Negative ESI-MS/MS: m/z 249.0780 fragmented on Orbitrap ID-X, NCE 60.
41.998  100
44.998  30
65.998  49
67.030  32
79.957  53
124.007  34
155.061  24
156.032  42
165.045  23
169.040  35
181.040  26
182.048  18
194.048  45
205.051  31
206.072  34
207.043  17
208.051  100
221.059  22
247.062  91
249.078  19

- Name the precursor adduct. [M-H]-
- What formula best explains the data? C14H10N4O
- Ontology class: Pyridines and derivatives / Bipyridines and oligopyridines
- Annotated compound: Olprinone
- Structure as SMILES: N#Cc1cc(-c2ccc3nccn3c2)c(C)[nH]c1=O
